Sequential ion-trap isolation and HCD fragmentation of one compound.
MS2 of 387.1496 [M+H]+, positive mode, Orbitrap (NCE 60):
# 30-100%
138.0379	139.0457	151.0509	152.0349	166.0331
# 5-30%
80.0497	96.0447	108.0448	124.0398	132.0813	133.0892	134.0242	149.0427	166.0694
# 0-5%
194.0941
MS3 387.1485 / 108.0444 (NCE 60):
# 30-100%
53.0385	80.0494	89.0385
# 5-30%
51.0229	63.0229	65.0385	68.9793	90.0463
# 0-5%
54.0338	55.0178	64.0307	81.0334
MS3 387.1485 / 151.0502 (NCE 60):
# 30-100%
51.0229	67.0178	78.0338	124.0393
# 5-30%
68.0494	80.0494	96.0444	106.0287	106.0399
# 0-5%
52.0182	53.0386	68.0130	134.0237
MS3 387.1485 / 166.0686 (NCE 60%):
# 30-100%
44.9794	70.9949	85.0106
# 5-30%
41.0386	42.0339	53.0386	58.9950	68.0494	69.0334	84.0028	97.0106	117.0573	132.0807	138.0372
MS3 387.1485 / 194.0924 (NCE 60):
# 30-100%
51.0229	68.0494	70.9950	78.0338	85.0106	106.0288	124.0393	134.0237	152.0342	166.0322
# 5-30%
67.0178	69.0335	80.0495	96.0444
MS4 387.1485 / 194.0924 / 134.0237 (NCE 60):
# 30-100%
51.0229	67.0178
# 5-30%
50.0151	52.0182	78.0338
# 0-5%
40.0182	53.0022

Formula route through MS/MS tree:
C19H23N4O3S+, minus C13H17N3O2S gives C6H6NO+
C19H23N4O3S+, minus C12H16N2OS gives C7H7N2O2+
C19H23N4O3S+, minus C10H11N3O3 gives C9H12NS+
C19H23N4O3S+, minus C10H11NOS gives C9H12N3O2+, minus C2H8N2 gives C7H4NO2+
What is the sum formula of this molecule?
C19H22N4O3S
Give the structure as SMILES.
Cc1nc(C2CCC2)sc1CC(=O)N1CC2CC1C2c1ocnc1C(N)=O
